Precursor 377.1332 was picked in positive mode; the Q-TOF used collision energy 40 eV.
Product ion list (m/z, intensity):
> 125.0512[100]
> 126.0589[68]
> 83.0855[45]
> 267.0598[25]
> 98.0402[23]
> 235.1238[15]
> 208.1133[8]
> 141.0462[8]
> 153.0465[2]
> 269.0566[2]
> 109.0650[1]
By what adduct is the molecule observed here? [M+H]+. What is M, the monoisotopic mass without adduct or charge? 376.1257. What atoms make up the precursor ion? C19H22FN2O3S+. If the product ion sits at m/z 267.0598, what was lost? C7H10O. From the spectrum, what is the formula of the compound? C19H21FN2O3S. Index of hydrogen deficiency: 10. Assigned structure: C1CCCC(C(=O)Nc2cc(NS(=O)(=O)c3ccccc3)ccc2F)C1.
